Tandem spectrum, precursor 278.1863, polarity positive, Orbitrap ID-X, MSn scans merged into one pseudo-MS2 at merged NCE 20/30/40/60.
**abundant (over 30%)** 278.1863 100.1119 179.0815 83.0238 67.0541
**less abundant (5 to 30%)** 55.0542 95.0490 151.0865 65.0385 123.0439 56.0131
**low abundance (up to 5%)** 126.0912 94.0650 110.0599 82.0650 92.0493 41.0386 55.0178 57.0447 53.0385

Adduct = [M+H]+
Formula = C15H23N3O2
Rdbe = 6
Groups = amide
Smiles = Cc1noc(C2C(C(=O)N3CCCCCC3)C2(C)C)n1
